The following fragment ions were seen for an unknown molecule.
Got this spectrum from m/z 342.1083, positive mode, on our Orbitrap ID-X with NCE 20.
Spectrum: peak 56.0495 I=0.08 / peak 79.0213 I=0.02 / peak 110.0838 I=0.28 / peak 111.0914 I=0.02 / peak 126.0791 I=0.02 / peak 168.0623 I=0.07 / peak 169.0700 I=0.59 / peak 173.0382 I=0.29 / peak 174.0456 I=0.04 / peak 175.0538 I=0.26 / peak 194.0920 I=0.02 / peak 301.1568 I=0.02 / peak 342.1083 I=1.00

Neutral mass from [M+H]+: 342.1083 - 1.0073 = 341.1010 Da.
Formula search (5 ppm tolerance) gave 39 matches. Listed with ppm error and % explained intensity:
C15H17F2N3O2S +0.2 ppm, 99%
C17H15N3O5 -0.4 ppm, 98%
C10H15N9O3S -2.4 ppm, 99%
C18H11N7O -4.4 ppm, 98%
C8H14F3N9OS +4.7 ppm, 99%
Coverage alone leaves C15H17F2N3O2S and C10H15N9O3S tied. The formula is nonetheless C15H17F2N3O2S (+0.2 ppm, RDBE 8).
Major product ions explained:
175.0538 C6H11N2O2S+, loss of C9H7F2N
173.0382 C6H9N2O2S+, loss of C9H9F2N
168.0623 C9H8F2N+, loss of C6H10N2O2S
110.0838 C6H10N2+, loss of C9H8F2NO2S
56.0495 C3H6N+, loss of C12H12F2N2O2S
With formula C15H17F2N3O2S, the structure that explains the spectrum is Cc1nn(C)c(C)c1S(=O)(=O)N1CCCc2cc(F)c(F)cc21.
